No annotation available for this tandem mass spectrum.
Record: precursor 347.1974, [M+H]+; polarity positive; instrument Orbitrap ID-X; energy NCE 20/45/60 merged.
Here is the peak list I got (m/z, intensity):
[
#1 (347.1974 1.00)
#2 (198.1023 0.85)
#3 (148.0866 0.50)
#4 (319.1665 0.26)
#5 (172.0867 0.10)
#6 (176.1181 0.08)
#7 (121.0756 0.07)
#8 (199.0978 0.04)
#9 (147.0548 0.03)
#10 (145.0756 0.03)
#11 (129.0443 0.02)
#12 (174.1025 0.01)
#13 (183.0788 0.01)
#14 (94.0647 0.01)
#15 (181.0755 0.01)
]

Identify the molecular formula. C20H22N6. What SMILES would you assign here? c1ccc2nc(N3CCN(c4cc(C5CCC5)ncn4)CC3)cnc2c1.
